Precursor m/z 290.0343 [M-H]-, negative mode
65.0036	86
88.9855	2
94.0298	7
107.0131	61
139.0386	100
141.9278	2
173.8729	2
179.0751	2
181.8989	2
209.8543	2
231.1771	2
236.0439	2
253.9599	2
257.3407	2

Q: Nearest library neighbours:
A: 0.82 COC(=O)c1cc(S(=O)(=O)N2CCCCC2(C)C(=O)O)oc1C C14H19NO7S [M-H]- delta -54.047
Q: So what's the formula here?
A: C10H13NO7S
Q: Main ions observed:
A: 139.0386 C7H7O3-; 107.0131 C6H3O2-
Q: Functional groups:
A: carboxylic acid, ester, methoxy, sulfonamide, furan
Q: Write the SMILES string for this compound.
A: COC(=O)c1cc(S(=O)(=O)N(C)CC(=O)O)oc1C
Q: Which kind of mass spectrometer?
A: Bruker timsTOF Pro 2
Q: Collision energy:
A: 60 eV
Q: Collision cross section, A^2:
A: 168.9
